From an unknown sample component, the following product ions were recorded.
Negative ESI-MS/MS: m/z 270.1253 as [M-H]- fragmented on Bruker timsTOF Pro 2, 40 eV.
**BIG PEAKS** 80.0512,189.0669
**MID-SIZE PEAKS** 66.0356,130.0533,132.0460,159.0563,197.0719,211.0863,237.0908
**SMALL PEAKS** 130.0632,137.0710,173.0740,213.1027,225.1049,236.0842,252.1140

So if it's [M-H]-, the molecule itself is 270.1253 + 1.0073 = 271.1326 Da.
Candidates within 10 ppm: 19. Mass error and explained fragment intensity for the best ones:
C7H19ClFN7O +0.8 ppm, 93%
C15H17N3O2 +1.8 ppm, 99%
C13H22NO3P -4.3 ppm, 93%
C8H14FN9O +7.5 ppm, 95%
With C15H17N3O2, the peak at m/z 225.1049 becomes C14H13N2O-; with C8H14FN9O it stays unassigned.
Fragment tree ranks C15H17N3O2 first (+1.8 ppm, RDBE 9).
Observed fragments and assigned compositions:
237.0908 C14H11N3O-, loss of CH5O
197.0719 C12H9N2O-, loss of C3H7NO
189.0669 C10H9N2O2-, loss of C5H7N
132.0460 C8H6NO-, loss of C7H10N2O
80.0512 C5H6N-, loss of C10H10N2O2
Bond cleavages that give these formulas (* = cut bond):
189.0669 *C(=O)Nc1ccc(C)cc1C(=O)NC
80.0512 *c1cccn1C
Answer: C15H17N3O2, O=C(Nc1ccc(C)cc1C(=O)NC)c1cccn1C
